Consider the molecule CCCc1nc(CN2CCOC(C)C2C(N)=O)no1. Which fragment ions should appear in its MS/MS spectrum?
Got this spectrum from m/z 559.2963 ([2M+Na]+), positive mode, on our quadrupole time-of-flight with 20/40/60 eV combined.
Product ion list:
291.1433 999 C12H20N4NaO3+
100.0760 115 C5H10NO+
157.0971 47 C7H13N2O2+
Collision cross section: 222.1
